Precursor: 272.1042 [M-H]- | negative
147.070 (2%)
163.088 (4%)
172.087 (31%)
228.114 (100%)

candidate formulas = C14H15N3O3 (+0.5 ppm), C6H17ClFN7O2 (-0.6 ppm), C9H16ClN7O (+3.6 ppm), C13H20ClNO3 (-6.2 ppm); 25 CHNOPSFCl formulas within 10 ppm
formula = C14H15N3O3
rdbe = 9
smiles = CCC(=O)Nc1cccc(-n2ncc(C(=O)O)c2C)c1
name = 5-methyl-1-(3-propanamidophenyl)-1H-pyrazole-4-carboxylic acid
instrument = Bruker timsTOF Pro 2
collision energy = 20 eV
ccs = 184.8
